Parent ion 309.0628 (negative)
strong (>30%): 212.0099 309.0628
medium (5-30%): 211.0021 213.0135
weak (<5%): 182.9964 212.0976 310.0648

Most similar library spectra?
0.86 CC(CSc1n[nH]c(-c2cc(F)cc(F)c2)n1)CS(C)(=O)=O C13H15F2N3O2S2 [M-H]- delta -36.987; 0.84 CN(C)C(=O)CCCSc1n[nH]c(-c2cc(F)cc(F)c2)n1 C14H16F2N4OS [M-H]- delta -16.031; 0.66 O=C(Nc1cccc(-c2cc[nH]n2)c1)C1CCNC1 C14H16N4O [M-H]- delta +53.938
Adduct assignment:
[M-H]-
Which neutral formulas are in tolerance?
C13H12F2N4OS (+0.3 ppm), C9H11N8O3P (+2.9 ppm), C10H13F3N4O2S (-3.4 ppm), C13H9F3N4O2 (+7.5 ppm); 65 CHNOPSFCl formulas within 10 ppm
Best-fit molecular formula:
C13H12F2N4OS
Label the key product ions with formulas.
212.0099 C8H4F2N3S-
What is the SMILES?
CN1CCC(Sc2n[nH]c(-c3cc(F)cc(F)c3)n2)C1=O
MS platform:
Bruker timsTOF Pro 2
Collision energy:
20 eV
Collision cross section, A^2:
167.6
